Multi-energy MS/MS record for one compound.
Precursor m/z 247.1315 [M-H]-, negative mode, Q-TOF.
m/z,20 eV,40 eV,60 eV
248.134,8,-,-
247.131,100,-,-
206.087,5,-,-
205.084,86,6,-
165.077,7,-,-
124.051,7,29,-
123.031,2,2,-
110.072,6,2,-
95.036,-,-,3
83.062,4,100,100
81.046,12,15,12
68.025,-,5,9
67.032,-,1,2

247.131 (C11H15N6O-) dominates at low energy and 83.062 (C4H7N2-) at high energy.
{"fragments": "205.084 C8H9N6O-; 124.051 C5H6N3O-; 83.062 C4H7N2-; 81.046 C4H5N2-", "formula": "C11H16N6O", "smiles": "CC(C)n1ncnc1CNC(=O)c1ccnn1C"}
